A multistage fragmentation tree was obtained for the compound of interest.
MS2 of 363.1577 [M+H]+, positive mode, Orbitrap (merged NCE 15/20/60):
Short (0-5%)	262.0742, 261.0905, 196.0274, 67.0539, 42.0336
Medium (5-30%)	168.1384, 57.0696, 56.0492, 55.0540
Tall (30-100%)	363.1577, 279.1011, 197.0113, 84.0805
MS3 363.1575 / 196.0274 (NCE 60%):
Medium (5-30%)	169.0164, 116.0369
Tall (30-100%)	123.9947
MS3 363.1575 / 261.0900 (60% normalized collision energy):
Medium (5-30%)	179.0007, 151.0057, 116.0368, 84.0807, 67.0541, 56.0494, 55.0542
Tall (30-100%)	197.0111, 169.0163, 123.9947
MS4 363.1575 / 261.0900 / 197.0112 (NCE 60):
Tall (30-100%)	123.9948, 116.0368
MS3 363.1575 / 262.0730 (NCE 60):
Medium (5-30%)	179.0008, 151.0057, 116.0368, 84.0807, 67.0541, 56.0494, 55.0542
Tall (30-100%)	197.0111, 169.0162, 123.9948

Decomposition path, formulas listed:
C18H24ClN4O2+, minus C10H17NO gives C8H7ClN3O+
C18H24ClN4O2+, minus C5H10O2 gives C13H14ClN4+
C18H24ClN4O2+, minus C5H11NO gives C13H13ClN3O+
Q: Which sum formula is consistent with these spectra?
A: C18H23ClN4O2
Q: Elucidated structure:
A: c1c(Cl)ccn2nc(C(=O)NC3CCN(C(=O)CC(C)C)CC3)cc12
